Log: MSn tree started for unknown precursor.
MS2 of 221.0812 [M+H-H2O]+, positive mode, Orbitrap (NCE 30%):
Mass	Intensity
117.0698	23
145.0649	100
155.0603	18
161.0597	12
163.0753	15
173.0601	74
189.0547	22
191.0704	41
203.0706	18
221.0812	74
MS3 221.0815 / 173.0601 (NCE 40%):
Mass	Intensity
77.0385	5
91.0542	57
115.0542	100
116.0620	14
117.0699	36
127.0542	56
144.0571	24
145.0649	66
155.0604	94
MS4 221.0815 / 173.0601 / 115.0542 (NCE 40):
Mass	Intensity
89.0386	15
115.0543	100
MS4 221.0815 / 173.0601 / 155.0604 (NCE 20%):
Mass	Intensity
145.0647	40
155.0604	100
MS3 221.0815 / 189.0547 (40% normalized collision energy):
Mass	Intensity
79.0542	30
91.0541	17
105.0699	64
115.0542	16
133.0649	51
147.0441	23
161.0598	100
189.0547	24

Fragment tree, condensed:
C12H13O4+, minus CH4O2 gives C11H9O2+, minus C2H2O2 gives C9H7+
C12H13O4+, minus CH4O gives C11H9O3+
Formula: C12H14O5
Name: (4R)-4,8-dihydroxy-7-(hydroxymethyl)-6-methoxy-1,2,3,4-tetrahydronaphthalen-1-one
Smiles: COc1cc2c(c(O)c1CO)C(=O)CCC2O
